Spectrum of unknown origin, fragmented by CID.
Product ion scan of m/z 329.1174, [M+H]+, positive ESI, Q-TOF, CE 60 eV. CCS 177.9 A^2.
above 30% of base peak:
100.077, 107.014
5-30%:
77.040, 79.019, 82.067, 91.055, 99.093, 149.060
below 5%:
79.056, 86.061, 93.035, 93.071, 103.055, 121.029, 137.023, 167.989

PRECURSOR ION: C14H21N2O5S+
DIAGNOSTIC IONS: 77.040 = phenyl
FORMULA: C14H20N2O5S
SMILES: CNC(=O)CCCNS(=O)(=O)c1ccc2c(c1)OCCCO2
